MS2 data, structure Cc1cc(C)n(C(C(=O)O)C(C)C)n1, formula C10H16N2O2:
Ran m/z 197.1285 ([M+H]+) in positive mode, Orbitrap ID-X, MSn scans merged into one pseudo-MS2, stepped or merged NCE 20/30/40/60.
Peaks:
197.128	41
151.123	100
109.076	9
97.076	26
95.060	19
94.065	4
59.049	4
56.049	4
55.054	53
53.039	3
42.034	4
41.039	2
